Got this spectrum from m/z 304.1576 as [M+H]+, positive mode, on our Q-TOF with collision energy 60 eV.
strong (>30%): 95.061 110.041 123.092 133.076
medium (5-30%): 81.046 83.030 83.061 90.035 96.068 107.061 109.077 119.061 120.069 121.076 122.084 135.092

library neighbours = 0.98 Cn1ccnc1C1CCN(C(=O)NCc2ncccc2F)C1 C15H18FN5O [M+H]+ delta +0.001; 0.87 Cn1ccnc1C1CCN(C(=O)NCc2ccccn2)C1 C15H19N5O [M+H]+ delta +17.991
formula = C15H18FN5O
groups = urea, pyridine, pyrrolidine, imidazole, aryl fluoride
smiles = Cn1ccnc1C1CCN(C(=O)NCc2ccc(F)cn2)C1
name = N-[(5-fluoropyridin-2-yl)methyl]-3-(1-methyl-1H-imidazol-2-yl)pyrrolidine-1-carboxamide
